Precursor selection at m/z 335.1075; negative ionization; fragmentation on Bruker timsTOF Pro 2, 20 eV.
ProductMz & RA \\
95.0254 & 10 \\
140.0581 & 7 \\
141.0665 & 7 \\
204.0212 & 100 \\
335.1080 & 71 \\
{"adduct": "[M-H]-", "formula": "C16H20N2O4S", "smiles": "COCCc1noc(CS(=O)(=O)C2CCCc3ccccc32)n1"}
